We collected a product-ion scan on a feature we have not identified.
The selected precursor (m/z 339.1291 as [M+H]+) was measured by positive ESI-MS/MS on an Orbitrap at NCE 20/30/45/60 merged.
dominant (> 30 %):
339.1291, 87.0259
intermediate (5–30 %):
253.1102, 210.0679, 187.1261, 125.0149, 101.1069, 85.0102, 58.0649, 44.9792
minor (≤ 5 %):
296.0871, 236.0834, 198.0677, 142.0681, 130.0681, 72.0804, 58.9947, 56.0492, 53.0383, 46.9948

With [M+H]+ as the ion type, we get M = 339.1291 - 1.0073 = 338.1218.
Elemental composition C17H23ClN2OS (-0.4 ppm, RDBE 7), picked from 31 formulas within 5 ppm.
Reading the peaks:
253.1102 C13H18ClN2O+, loss of C4H6S
210.0679 C11H13ClNO+, loss of C6H11NS
187.1261 C9H19N2S+, loss of C8H5ClO
125.0149 C7H6Cl+, loss of C10H18N2OS; chlorobenzyl
101.1069 C5H13N2+, loss of C12H11ClOS
87.0259 C4H7S+, loss of C13H17ClN2O
44.9792 CHS+, loss of C16H23ClN2O
Interpreted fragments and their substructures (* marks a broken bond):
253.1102 *N1CCCN(C(=O)Cc2ccccc2Cl)CC1
187.1261 *N1CCCN(C2CCSC2)CC1
125.0149 *Cc1ccccc1Cl
101.1069 *N1CCCN(*)CC1
Final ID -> O=C(Cc1ccccc1Cl)N1CCCN(C2CCSC2)CC1 | C17H23ClN2OS
Stereochemical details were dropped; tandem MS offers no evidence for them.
